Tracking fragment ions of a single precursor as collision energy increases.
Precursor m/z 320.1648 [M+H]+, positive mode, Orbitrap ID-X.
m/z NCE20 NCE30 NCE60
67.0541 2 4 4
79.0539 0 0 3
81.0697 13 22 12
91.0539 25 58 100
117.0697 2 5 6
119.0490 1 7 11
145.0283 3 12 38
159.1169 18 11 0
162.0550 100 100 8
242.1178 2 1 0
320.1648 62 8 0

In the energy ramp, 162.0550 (C9H8NO2+) starts as the base peak and 91.0539 (C7H7+) ends as it.
What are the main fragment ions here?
162.0550 C9H8NO2+, 159.1169 C12H15+, 145.0283 C9H5O2+, 119.0490 C8H7O+, 91.0539 C7H7+, 81.0697 C6H9+
Assigned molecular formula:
C21H21NO2
Give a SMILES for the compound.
N(CC1(c2ccccc2)CCCC1)C(=O)c1cc2ccccc2o1
